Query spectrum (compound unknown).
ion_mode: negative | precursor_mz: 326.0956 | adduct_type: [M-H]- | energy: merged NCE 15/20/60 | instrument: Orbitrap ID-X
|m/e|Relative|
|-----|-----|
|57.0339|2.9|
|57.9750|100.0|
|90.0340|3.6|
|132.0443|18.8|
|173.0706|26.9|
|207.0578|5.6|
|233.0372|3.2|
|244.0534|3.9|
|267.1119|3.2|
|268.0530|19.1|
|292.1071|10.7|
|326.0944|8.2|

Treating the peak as [M-H]- leaves a neutral of 326.0956 + 1.0073 = 327.1029 Da.
Only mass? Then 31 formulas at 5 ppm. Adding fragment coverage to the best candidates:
C12H17F4N3OS +0.1 ppm, 76%
C10H14FN9OS +0.8 ppm, 91%
C17H17N3O2S -3.9 ppm, 100%
C8H19FN7O2PS -4.2 ppm, 100%
C9H19ClFN7OS -4.8 ppm, 90%
Coverage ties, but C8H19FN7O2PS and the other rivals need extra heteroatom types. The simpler C17H17N3O2S is right (-3.9 ppm; RDBE 11).
Fragment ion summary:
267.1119 C16H15N2O2-, loss of CHNS
244.0534 C12H10N3OS-, loss of C5H6O
173.0706 C10H9N2O-, loss of C7H7NOS
90.0340 C6H4N-, loss of C11H12N2O2S
57.9750 CNS-, loss of C16H16N2O2
These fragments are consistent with 6-methyl-4-(5-methyl-2-furyl)-N-phenyl-2-thioxo-1,2,3,4-tetrahydro-5-pyrimidinecarboxamide, C17H17N3O2S (CC1=C(C(=O)Nc2ccccc2)C(c2ccc(C)o2)NC(=S)N1).
Some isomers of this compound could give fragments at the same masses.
